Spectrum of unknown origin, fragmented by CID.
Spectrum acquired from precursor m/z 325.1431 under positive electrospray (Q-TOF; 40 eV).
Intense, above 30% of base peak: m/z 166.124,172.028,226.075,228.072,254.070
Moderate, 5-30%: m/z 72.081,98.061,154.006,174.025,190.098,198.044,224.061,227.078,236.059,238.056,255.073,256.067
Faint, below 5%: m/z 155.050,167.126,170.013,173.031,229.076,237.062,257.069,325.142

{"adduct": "[M+H]+", "fragments": "254.070 C11H13ClN3O2+; 226.075 C10H13ClN3O+; 172.028 C6H7ClN3O+", "formula": "C15H21ClN4O2", "groups": "amide, aniline nitrogen, piperidine, pyrrolidine, aryl chloride", "smiles": "Cn1ncc(N2CCC(C(=O)N3CCCC3)CC2)c(Cl)c1=O", "name": "4-chloro-2-methyl-5-[4-(pyrrolidine-1-carbonyl)piperidin-1-yl]-2,3-dihydropyridazin-3-one"}
